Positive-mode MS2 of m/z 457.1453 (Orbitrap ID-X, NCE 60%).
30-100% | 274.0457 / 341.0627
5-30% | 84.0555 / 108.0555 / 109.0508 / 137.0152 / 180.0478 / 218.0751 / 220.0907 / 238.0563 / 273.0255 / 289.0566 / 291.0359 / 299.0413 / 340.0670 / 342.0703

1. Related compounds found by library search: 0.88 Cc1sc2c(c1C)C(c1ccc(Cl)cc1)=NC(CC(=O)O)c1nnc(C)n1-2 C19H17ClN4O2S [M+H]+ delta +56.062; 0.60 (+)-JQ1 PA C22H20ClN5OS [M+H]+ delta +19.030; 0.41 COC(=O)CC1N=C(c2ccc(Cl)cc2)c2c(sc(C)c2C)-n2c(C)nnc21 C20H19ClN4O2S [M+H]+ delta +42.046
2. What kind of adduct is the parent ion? [M+H]+
3. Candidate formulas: C23H24F4O3S (-0.4 ppm), C11H25ClF3N8O4P (+0.7 ppm), C23H25ClN4O2S (-1.4 ppm); 159 CHNOPSFCl formulas within 5 ppm
4. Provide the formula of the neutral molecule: C23H25ClN4O2S
5. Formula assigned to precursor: C23H26ClN4O2S+
6. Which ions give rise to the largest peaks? 274.0457 C15H13ClNS+, 218.0751 C11H12N3S+, 84.0555 C3H6N3+
7. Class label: Organoheterocyclic compounds / Thienodiazepines
8. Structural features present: ester, benzene ring, thiophene, aryl chloride
9. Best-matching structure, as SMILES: Cc1sc2c(c1C)C(c1ccc(Cl)cc1)=NC(CC(=O)OC(C)(C)C)c1nnc(C)n1-2
10. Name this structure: (-)-JQ1
